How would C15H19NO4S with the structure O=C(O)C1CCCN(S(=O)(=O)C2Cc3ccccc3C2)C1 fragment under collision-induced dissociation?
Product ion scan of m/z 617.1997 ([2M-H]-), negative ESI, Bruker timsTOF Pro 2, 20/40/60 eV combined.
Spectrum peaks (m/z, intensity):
strong: 308.097 [C15H18NO4S-] 148.044 [C5H10NO2S-]
medium: 128.072 [C6H10NO2-]
weak: 264.105 [C14H18NO2S-]
